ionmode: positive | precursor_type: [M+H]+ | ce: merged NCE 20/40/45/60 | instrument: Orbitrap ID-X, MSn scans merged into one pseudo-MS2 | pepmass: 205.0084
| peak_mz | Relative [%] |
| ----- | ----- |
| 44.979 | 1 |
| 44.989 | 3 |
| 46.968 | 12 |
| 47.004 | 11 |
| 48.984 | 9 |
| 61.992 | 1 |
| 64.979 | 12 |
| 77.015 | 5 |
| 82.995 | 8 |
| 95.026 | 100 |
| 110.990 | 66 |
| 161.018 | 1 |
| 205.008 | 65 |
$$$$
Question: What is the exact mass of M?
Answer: 204.0010
Question: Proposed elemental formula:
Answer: C7H9O3PS
Question: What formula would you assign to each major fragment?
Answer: 110.990 C5H3OS+, 82.995 C4H3S+, 77.015 C2H6OP+, 47.004 CH4P+
Question: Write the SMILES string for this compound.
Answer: CP(C)(=O)c1ccc(C(=O)O)s1
